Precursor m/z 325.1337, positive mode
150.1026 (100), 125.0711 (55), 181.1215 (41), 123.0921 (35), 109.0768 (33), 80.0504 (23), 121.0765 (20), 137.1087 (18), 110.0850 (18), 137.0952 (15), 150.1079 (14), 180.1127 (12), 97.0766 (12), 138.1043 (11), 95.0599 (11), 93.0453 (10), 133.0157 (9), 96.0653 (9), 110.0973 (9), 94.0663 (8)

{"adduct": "[M+H]+", "formula": "C14H20N4O3S", "smiles": "CCn1cc(C2CN(S(=O)(=O)CC3(C#N)CC3)CCO2)cn1", "instrument": "Bruker timsTOF Pro 2", "collision_energy": "40 eV", "ccs": "173.9"}
